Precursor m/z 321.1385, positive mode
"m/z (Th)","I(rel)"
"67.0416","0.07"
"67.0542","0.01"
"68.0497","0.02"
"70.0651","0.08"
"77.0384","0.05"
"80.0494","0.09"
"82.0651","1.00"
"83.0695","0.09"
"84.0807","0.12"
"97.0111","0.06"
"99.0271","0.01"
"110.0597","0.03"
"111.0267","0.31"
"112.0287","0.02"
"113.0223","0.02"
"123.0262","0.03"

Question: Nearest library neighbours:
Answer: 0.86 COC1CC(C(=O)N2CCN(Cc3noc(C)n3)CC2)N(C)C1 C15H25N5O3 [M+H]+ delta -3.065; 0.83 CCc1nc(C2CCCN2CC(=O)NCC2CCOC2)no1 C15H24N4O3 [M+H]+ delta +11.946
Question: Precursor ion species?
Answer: [M+H]+
Question: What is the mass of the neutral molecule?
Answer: 320.1307
Question: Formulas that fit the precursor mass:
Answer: C15H20N4O2S (+1.6 ppm), C22H21Cl (-6.1 ppm), C17H18F2N2O2 (-7.5 ppm), C11H22F2O8 (+9.2 ppm); 47 CHNOPSFCl formulas within 10 ppm
Question: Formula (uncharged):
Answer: C15H20N4O2S
Question: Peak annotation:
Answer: 111.0267 C6H7S+, 97.0111 C5H5S+, 84.0807 C5H10N+, 82.0651 C5H8N+, 80.0494 C5H6N+, 70.0651 C4H8N+, 67.0416 C4H5N+
Question: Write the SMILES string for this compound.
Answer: Cc1nc(C2CCCN2CC(=O)NCCc2ccsc2)no1
Question: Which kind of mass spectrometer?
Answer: Bruker timsTOF Pro 2
Question: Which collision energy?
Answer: 60 eV
Question: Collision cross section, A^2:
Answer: 175.2
